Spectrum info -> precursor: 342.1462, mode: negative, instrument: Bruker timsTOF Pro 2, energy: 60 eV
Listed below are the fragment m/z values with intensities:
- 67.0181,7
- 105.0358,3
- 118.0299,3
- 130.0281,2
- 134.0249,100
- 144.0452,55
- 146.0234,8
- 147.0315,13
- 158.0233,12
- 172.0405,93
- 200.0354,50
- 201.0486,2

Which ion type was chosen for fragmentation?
[M-H]-
Top-ranked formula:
C18H21N3O4
Major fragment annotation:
200.0354 C11H6NO3-; 172.0405 C10H6NO2-; 144.0452 C9H6NO-; 134.0249 C7H4NO2-; 67.0181 C4H3O-
Contained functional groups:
amide; secondary amine; benzene ring; pyrrolidine; furan
Compound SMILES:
CN(C(=O)COc1cccc(NC(=O)c2ccco2)c1)C1CCNC1
